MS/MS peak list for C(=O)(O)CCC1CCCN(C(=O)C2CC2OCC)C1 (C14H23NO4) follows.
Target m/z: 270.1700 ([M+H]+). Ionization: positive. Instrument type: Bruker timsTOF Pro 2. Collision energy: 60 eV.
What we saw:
96.081 = 100 = C6H10N+
136.112 = 37 = C9H14N+
85.029 = 36 = C4H5O2+
77.039 = 25 = C6H5+
108.082 = 24 = C7H10N+
79.055 = 24 = C6H7+
94.065 = 21 = C6H8N+
81.070 = 16 = C6H9+
CCS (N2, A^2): 161.9
